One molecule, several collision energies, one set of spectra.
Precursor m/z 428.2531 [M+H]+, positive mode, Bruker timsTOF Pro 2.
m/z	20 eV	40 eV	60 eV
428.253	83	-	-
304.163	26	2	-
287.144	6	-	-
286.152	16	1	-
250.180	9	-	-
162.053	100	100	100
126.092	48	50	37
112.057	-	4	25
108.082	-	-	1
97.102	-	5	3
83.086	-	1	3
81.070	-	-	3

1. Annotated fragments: 304.163 C14H21F3N3O+; 286.152 C14H19F3N3+; 162.053 C7H7F3N+; 126.092 C7H12NO+
2. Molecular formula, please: C22H32F3N3O2
3. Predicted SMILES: Cn1ccc(C(NC(=O)C2CCC(NC(=O)CC3CCCCC3)CC2)C(F)(F)F)c1
